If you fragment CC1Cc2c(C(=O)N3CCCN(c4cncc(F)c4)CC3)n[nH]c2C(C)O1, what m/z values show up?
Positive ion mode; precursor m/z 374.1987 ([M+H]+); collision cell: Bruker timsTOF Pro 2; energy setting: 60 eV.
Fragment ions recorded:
dominant [30-100%]: 135.0554, 179.0816. intermediate [5-30%]: 67.0178, 196.1251, 77.0386, 153.0811. minor [0-5%]: 139.0663, 161.0725, 80.0483, 93.0330, 90.0454.
CCS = 187.6
